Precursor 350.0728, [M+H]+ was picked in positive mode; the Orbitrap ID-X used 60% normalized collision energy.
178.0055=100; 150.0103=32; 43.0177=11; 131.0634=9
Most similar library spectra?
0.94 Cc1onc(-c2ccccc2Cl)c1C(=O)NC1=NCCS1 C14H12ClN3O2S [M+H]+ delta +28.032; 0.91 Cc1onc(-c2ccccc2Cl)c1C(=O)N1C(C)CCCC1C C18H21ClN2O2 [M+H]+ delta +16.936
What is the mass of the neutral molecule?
349.0652
Formula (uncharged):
C16H16ClN3O2S
Write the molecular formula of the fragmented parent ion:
C16H17ClN3O2S+
Major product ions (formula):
178.0055 C9H5ClNO+; 150.0103 C8H5ClN+; 131.0634 C5H11N2S+
Structure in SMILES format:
C1CN(C(=O)c2c(-c3ccccc3Cl)noc2C)C(SCC)=N1
